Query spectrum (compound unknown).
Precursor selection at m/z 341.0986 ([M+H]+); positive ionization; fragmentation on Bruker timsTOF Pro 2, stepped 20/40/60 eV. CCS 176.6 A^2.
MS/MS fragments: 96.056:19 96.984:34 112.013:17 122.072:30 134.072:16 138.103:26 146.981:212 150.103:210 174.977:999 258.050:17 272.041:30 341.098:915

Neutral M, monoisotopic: 340.0902. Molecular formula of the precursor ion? C15H16ClF2N4O+. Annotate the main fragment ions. 174.977 C7H2ClF2O+, 146.981 C6H2ClF2+. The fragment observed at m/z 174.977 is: C7H2ClF2O+. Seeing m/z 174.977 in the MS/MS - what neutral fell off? C8H14N4. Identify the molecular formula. C15H15ClF2N4O. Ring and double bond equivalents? 9. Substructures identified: amide; benzene ring; piperidine; aryl fluoride; aryl chloride. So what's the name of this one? 1-(3-chloro-2,4-difluorobenzoyl)-2-(5-methyl-1H-1,2,4-triazol-3-yl)piperidine. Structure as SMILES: Cc1nc(C2CCCCN2C(=O)c2ccc(F)c(Cl)c2F)n[nH]1.
